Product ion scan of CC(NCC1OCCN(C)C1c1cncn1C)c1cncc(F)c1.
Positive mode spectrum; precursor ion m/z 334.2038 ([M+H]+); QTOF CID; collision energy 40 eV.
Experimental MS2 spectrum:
| m/z | rel. int. | ion |
|---|---|---|
| 70.0648 | 33 | C4H8N+ |
| 72.0442 | 23 | C3H6NO+ |
| 83.0605 | 999 | C4H7N2+ |
| 85.0521 | 32 |  |
| 100.0761 | 771 | C5H10NO+ |
| 112.0763 | 198 | C6H10NO+ |
| 124.0563 | 844 | C7H7FN+ |
| 125.0696 | 666 | C6H9N2O+ |
| 127.0869 | 42 | C6H11N2O+ |
| 136.0567 | 45 | C8H7FN+ |
| 153.0829 | 757 | C8H10FN2+ |
| 182.1296 | 65 | C9H16N3O+ |
Collision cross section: 173.1
